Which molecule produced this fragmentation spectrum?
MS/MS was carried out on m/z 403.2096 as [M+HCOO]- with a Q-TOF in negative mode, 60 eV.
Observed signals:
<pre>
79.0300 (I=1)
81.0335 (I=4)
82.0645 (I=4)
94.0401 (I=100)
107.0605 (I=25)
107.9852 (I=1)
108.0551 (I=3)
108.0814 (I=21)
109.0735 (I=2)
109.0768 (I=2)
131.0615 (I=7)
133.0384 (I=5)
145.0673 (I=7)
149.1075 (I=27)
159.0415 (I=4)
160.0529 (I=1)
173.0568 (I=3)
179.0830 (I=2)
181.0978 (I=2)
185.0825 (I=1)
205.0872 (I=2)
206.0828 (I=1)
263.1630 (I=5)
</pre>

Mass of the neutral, [M+HCOO]- basis: 403.2096 - 44.9982 = 358.2114 Da
Accurate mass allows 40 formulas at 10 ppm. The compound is C18H26N6O2 (-0.9 ppm, 9 rings plus double bonds).
Taking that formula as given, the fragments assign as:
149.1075 C9H13N2-, loss of C10H14N4O4
131.0615 C8H7N2-, loss of C11H20N4O4
108.0814 C7H10N-, loss of C12H17N5O4
108.0551 C5H6N3-, loss of C14H21N3O4
107.0605 C6H7N2-, loss of C13H20N4O4
94.0401 C4H4N3-, loss of C15H23N3O4
82.0645 C5H8N-, loss of C14H19N5O4
Substructure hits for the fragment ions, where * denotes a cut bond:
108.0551 *CNc1cnccn1
107.0605 *c1cnn(C(C)C)c1
94.0401 *Nc1cnccn1
Conclusion: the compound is COCCN1C(=O)CC(CNc2cnccn2)C1c1cnn(C(C)C)c1, formula C18H26N6O2.
